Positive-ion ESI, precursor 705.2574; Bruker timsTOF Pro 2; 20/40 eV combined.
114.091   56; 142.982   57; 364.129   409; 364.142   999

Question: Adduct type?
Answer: [2M+Na]+
Question: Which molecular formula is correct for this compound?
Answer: C16H18F3N3O2
Question: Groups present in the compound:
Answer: amide; alcohol; benzene ring; piperidine; imidazole; trifluoromethyl
Question: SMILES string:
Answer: CC(C(=O)N1CCCC(O)(C(F)(F)F)C1)n1cnc2ccccc21
Question: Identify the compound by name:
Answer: 2-(1H-1,3-benzodiazol-1-yl)-1-[3-hydroxy-3-(trifluoromethyl)piperidin-1-yl]propan-1-one
